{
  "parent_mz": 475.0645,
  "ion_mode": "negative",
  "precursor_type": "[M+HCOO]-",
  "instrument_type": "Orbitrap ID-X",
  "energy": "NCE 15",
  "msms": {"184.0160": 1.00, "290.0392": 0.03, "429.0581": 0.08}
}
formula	C20H16ClFN4O2S
fragments	429.0581 C20H15ClFN4O2S-
smiles	O=C(COc1ccc(Cl)cc1)NCCc1csc2nc(-c3ccc(F)cc3)nn12
